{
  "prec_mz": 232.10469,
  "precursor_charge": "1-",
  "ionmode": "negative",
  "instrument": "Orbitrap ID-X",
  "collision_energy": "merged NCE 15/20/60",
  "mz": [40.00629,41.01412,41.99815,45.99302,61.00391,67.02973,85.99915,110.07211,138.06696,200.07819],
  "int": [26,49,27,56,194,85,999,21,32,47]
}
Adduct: [M-H]-
Formula: C7H15N5O4
Smiles: COC(=O)C(N)CCCN=C(N)N[N+](=O)[O-]
